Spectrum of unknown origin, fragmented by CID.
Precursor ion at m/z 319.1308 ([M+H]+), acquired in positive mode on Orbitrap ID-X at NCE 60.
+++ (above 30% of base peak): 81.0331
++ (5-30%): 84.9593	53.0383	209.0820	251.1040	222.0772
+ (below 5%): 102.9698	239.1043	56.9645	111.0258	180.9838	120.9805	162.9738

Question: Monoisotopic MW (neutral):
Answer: 318.1229
Question: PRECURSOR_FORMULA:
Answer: C17H15N6O+
Question: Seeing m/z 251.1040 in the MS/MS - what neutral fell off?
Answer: C4H4O
Question: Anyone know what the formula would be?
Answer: C17H14N6O
Question: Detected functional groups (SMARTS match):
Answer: aniline nitrogen, benzene ring, furan, pyrimidine
Question: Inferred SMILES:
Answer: c1ccc(Nc2nc(NCc3ccco3)nc3nccnc23)cc1
